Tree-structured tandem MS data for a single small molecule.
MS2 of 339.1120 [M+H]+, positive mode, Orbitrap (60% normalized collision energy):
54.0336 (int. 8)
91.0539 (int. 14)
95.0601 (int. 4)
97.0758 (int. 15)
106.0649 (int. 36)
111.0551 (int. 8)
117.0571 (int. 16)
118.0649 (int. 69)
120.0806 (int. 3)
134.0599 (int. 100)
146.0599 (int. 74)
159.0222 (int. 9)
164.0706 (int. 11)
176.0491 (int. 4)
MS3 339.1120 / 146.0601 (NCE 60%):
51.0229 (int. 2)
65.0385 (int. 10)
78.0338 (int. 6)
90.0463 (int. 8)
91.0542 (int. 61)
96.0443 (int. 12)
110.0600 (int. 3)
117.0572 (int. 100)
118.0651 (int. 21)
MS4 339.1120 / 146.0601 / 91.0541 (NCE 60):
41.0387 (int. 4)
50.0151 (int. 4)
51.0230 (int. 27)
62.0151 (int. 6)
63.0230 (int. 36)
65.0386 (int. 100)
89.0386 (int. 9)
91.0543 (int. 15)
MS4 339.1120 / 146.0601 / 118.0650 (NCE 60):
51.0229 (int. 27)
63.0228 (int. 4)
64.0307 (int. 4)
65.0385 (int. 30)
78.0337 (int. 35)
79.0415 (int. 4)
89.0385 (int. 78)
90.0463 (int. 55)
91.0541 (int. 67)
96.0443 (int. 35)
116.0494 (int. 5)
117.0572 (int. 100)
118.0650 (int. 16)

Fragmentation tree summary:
C14H19N4O4S+, minus C5H11N3O3S gives C9H8NO+, minus C2HNO gives C7H7+
C14H19N4O4S+, minus C5H11N3O3S gives C9H8NO+, minus CO gives C8H8N+
Provide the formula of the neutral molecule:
C14H18N4O4S
Connectivity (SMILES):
c1nn(C)c(S(=O)(=O)NCC(Cc2ccccn2)C(=O)O)c1C
